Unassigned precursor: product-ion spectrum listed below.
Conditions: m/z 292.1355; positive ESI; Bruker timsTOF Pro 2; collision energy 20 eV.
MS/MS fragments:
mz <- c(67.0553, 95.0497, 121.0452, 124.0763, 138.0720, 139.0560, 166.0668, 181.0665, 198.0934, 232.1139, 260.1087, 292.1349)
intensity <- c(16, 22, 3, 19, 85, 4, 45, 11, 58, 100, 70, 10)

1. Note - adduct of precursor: [M+H]+
2. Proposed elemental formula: C16H18FNO3
3. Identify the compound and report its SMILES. COC(=O)C(CNC(=O)C1CC=CC1)c1ccc(F)cc1
